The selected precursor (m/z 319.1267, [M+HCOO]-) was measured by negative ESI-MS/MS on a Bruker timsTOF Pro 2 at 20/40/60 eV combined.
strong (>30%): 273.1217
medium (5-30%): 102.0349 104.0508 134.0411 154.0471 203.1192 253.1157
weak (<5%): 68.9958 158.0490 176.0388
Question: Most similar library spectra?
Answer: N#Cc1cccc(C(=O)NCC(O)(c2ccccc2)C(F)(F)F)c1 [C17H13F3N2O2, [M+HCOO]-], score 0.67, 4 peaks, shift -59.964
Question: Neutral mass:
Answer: 274.1293
Question: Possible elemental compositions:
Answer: C6H14F4N8 (+2.7 ppm), C13H17F3N2O (-2.9 ppm), C15H21ClF2 (-5.4 ppm); 19 CHNOPSFCl formulas within 10 ppm
Question: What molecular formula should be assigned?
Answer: C13H17F3N2O
Question: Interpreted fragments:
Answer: 273.1217 C13H16F3N2O-, 203.1192 C12H15N2O-, 154.0471 C8H6F2N-, 134.0411 C8H5FN-, 102.0349 C7H4N-
Question: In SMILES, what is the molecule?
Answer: CCC(C)NC(=O)NC(c1ccccc1)C(F)(F)F
